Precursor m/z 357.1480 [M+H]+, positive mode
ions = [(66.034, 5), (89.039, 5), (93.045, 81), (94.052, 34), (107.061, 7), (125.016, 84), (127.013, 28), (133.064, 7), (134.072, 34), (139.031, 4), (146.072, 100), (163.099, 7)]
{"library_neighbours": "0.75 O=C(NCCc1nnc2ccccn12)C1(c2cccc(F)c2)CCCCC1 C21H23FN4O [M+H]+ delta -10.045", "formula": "C19H21ClN4O", "fragments": "146.072 C8H8N3+, 134.072 C7H8N3+, 125.016 C7H6Cl+", "diagnostic_ions": "125.016 = chlorobenzyl", "rdbe": "11", "smiles": "CC(C)C(C(=O)NCCc1nnc2ccccn12)c1ccc(Cl)cc1", "name": "2-(4-chlorophenyl)-3-methyl-N-(2-{[1,2,4]triazolo[4,3-a]pyridin-3-yl}ethyl)butanamide", "instrument": "Bruker timsTOF Pro 2", "collision_energy": "60 eV", "ccs": "176.2"}
